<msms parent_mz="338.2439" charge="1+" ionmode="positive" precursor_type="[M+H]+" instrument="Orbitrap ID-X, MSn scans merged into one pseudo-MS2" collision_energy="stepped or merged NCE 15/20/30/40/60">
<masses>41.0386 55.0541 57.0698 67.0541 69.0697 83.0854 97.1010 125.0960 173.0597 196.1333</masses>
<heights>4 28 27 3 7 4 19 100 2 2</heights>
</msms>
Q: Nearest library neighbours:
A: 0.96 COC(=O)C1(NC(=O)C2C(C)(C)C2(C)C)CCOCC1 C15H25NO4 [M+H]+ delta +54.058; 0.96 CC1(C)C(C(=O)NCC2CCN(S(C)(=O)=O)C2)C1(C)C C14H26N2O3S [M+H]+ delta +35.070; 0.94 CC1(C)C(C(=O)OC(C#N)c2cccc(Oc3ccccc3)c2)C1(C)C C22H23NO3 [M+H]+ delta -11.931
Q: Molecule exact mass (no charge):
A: 337.2365
Q: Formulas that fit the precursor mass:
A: C18H31N3O3 (+0.2 ppm), C11H31N9OS (-1.8 ppm), C13H32ClN7O (+2.8 ppm), C15H32FN3O4 (-3.1 ppm), C12H32N7O2P (+3.3 ppm); 8 CHNOPSFCl formulas within 5 ppm
Q: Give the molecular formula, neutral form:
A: C18H31N3O3
Q: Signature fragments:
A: 57.0698 = butyl cation
Q: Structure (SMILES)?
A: CC1(C)C(C(=O)N(C)Cc2nc(C(C)OCC(C)C)no2)C1(C)C
